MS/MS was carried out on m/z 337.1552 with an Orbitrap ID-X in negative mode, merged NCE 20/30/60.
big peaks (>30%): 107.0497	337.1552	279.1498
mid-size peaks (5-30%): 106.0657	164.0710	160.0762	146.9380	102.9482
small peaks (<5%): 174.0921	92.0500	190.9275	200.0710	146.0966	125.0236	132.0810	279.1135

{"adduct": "[M-H]-", "candidate_formulas": "C18H24F2N2S (-1.0 ppm), C20H22N2O3 (-1.7 ppm), C15H22F4N2O2 (+2.2 ppm); 23 CHNOPSFCl formulas within 5 ppm", "formula": "C20H22N2O3", "fragments": "279.1498 C18H19N2O-; 200.0710 C12H10NO2-; 174.0921 C11H12NO-; 164.0710 C9H10NO2-; 160.0762 C10H10NO-; 107.0497 C7H7O-; 106.0657 C7H8N-; 92.0500 C6H6N-", "rdbe": "11", "groups": "amide, lactam, benzene ring", "smiles": "Cc1ccccc1OCC(=O)NCC1CC(=O)N(c2ccccc2)C1"}
